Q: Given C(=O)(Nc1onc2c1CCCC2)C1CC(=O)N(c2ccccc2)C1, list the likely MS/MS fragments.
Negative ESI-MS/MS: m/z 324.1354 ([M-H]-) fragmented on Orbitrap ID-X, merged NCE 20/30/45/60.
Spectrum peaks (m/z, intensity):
- big peaks: 137.0713 [C7H9N2O-],219.0768 [C11H11N2O3-],324.1347 [C18H18N3O3-]
- mid-size peaks: 41.9980 [CNO-],66.0344 [C4H4N-]
- small peaks: 92.0500 [C6H6N-],98.0242 [C4H4NO2-],109.0653,138.0555,174.0553 [C10H8NO2-],186.0553 [C11H8NO2-]
